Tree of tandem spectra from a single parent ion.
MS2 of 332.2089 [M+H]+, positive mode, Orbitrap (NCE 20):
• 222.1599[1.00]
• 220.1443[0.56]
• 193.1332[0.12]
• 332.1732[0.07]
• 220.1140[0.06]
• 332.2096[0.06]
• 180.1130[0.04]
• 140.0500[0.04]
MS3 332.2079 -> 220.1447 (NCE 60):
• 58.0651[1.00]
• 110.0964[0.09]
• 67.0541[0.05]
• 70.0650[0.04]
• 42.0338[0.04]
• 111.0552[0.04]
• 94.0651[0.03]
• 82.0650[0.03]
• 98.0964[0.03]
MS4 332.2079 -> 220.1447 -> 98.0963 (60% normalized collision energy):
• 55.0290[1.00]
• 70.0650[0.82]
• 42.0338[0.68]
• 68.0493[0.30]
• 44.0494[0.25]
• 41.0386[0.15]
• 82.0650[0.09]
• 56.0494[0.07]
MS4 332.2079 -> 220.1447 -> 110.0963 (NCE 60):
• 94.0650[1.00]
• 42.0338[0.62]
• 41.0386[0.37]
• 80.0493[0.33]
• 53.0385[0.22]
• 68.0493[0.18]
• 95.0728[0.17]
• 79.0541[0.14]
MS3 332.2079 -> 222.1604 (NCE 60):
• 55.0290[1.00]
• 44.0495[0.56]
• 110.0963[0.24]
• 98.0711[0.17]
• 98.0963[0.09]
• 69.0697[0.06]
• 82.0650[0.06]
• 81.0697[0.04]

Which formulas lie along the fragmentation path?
C17H26N5O2+ -(C5H8N2O)-> C12H18N3O+ -(C6H6N2O)-> C6H12N+
C17H26N5O2+ -(C5H8N2O)-> C12H18N3O+ -(C5H6N2O)-> C7H12N+
C17H26N5O2+ -(C5H6N2O)-> C12H20N3O+
{"formula": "C17H25N5O2", "smiles": "Cc1cnc(OCC2CCCN(Cc3nc(C(C)C)no3)C2)nc1"}
